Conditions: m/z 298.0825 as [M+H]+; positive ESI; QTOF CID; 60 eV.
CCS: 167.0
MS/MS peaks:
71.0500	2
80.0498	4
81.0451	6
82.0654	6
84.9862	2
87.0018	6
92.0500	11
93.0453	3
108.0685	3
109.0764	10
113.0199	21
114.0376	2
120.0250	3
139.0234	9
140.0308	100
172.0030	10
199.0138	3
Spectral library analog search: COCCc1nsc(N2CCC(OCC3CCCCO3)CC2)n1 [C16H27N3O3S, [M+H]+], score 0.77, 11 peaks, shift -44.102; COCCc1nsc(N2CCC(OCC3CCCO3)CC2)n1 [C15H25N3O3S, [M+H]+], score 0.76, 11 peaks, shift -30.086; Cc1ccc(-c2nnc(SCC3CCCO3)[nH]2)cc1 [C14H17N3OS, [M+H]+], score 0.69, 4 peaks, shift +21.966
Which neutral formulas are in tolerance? C8H16F4NO4P (-0.3 ppm), C13H13F2N3OS (+1.6 ppm), C13H16NO5P (-4.7 ppm); 45 CHNOPSFCl formulas within 10 ppm
Deduce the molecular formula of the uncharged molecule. C13H13F2N3OS
Q: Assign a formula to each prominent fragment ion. 113.0199 C6H3F2+; 87.0018 C2H3N2S+; 82.0654 C5H8N+; 80.0498 C5H6N+
Candidate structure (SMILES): OC1CCN(c2nc(-c3cc(F)cc(F)c3)ns2)CC1
